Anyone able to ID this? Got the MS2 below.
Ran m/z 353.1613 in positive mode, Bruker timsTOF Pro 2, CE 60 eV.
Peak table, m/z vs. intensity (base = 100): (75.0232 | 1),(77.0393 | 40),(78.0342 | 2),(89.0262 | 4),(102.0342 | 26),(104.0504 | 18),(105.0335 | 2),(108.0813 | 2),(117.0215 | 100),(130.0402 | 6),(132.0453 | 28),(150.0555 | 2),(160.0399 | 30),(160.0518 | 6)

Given [M+H]+, one obtains M = 353.1613 - 1.0073 = 352.1540 Da.
There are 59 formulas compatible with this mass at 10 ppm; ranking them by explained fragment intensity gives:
C12H20N10OS -0.6 ppm, 100%
C19H20N4O3 +1.4 ppm, 100%
C16H21FN4O4 -1.9 ppm, 100%
C17H25N2O4P -3.3 ppm, 100%
Result: C19H20N4O3 (+1.4 ppm, RDBE 12). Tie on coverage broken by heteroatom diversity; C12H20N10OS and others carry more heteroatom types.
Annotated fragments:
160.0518 C8H6N3O+, loss of C11H15NO2
160.0399 C9H6NO2+, loss of C10H15N3O
132.0453 C8H6NO+, loss of C11H15N3O2
130.0402 C7H4N3+, loss of C12H17NO3
104.0504 C7H6N+, loss of C12H15N3O3
102.0342 C7H4N+, loss of C12H17N3O3
89.0262 C6H3N+, loss of C13H18N3O3
77.0393 C6H5+, loss of C13H16N4O3; phenyl
Assigned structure COc1cc(C(=O)N2CC3CCCC3(c3nnc(C)o3)C2)ccc1C#N; molecular formula C19H20N4O3.
